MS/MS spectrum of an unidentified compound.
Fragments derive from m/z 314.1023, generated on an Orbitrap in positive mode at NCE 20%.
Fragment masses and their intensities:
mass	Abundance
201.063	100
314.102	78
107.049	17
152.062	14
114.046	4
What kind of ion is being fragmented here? [M+H]+. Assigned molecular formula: C13H11F4N5. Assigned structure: Fc1cncnc1NC1CN(c2cc(C(F)(F)F)ccn2)C1.
